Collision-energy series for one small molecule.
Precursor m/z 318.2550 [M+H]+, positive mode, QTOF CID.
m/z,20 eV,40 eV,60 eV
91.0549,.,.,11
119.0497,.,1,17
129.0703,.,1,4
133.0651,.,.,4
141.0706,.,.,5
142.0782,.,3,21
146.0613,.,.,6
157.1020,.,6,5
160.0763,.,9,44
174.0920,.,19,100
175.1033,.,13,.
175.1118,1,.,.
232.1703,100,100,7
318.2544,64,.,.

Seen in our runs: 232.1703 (C15H22NO+) tops the low-energy scan, 174.0920 (C11H12NO+) tops the high-energy scan.
Fragments: 232.1703 C15H22NO+, 174.0920 C11H12NO+, 160.0763 C10H10NO+, 142.0782 C11H10+, 119.0497 C8H7O+, 91.0549 C7H7+
Formula: C19H31N3O
Smiles: CN(CCN1CCNCC1)C(=O)c1ccccc1CC(C)(C)C
